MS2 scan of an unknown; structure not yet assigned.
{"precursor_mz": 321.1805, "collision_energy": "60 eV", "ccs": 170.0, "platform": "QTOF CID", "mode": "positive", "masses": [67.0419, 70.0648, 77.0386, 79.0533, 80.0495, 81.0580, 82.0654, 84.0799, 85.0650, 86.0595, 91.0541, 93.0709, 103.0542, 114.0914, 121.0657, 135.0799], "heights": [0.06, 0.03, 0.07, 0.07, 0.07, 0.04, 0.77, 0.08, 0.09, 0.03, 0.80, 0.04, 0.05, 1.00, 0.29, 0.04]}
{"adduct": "[M+H]+", "formula": "C17H24N2O4", "smiles": "COCC1(C(N)=O)CCCN1C(=O)CCc1ccccc1OC", "name": "2-(methoxymethyl)-1-[3-(2-methoxyphenyl)propanoyl]pyrrolidine-2-carboxamide"}
